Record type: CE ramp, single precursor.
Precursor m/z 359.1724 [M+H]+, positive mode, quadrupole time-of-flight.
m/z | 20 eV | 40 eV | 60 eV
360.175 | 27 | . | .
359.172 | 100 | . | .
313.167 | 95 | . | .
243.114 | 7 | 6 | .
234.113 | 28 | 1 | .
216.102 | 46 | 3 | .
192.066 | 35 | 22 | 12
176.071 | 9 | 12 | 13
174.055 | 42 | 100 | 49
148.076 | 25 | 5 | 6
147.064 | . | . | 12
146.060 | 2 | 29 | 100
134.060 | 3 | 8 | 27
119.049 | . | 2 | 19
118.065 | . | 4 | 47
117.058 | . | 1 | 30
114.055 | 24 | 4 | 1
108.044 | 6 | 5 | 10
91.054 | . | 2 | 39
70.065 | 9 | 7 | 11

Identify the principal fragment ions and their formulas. 313.167 C17H21N4O2+, 119.049 C8H7O+, 114.055 C5H8NO2+, 91.054 C7H7+, 70.065 C4H8N+
What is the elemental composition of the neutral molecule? C18H22N4O4
Structure, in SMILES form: Cc1c(C(=O)N2CCCC2C(=O)O)nnn1-c1ccc(OC(C)C)cc1
Title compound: 1-{5-methyl-1-[4-(propan-2-yloxy)phenyl]-1H-1,2,3-triazole-4-carbonyl}pyrrolidine-2-carboxylic acid
